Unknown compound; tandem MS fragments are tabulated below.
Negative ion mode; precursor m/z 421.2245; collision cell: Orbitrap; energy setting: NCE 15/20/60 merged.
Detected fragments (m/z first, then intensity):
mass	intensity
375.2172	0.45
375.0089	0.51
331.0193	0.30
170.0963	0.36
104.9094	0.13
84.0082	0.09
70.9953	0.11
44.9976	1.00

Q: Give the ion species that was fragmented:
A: [M+HCOO]-
Q: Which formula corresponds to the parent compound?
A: C23H28N4O
Q: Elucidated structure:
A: CCc1cccc2c(C3CCN(c4ncccc4C(=O)N(C)C)CC3)c[nH]c12
